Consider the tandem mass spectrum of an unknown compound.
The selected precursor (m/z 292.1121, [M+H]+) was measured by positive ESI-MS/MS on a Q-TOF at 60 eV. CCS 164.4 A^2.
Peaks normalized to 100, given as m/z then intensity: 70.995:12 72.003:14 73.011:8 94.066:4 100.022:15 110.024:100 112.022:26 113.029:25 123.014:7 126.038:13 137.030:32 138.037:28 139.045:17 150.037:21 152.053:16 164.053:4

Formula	C14H17N3O2S
Name	1-(5-methyl-1,2-oxazole-3-carbonyl)-2-(4-methyl-1,3-thiazol-2-yl)piperidine
Smiles	Cc1csc(C2CCCCN2C(=O)c2cc(C)on2)n1
